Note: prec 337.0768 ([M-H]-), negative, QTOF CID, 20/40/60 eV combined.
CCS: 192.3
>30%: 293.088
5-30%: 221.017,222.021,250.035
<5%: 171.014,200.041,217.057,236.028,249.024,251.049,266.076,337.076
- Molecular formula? C17H14N4O2S
- Assigned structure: CC(C)n1ncc2c(C(=O)O)cc(C=Cc3cc(C#N)cs3)nc21
